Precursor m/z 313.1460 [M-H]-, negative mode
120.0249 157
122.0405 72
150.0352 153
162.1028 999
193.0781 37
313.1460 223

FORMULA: C17H19FN4O
FRAGMENTS: 193.0781 C10H10FN2O-; 162.1028 C9H12N3-; 122.0405 C7H5FN-
GROUPS: urea, benzene ring, pyrazole, aryl fluoride
SMILES: O=C(NCc1ccc(F)cc1)N1CCn2nc(C3CC3)cc2C1
INSTRUMENT: Orbitrap ID-X
COLLISION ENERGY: NCE 20
